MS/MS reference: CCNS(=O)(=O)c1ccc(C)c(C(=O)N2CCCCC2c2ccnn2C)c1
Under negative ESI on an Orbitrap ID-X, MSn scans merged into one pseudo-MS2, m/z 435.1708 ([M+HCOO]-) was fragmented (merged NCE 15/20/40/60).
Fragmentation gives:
abundant, >30%: 389.1654 [C19H25N4O3S-] 108.0124 [C2H6NO2S-]
less abundant, 5-30%: 64.9701 [HO2S-] 63.9623 [O2S-] 198.0594 [C9H12NO2S-]
low abundance, <5%: 307.1124 [C15H19N2O3S-] 81.0456 [C4H5N2-] 44.9978 387.1502 190.0986 [C10H12N3O-] 54.0347 [C3H4N-] 310.1027
